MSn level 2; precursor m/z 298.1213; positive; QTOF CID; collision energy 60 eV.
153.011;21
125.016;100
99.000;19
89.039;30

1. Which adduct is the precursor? [M+H]+
2. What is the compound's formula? C15H20ClNO3
3. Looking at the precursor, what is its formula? C15H21ClNO3+
4. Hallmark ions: 125.016 = chlorobenzyl
5. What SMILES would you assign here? Cc1cccc(C(=O)NC(CC(C)(C)C)C(=O)O)c1Cl
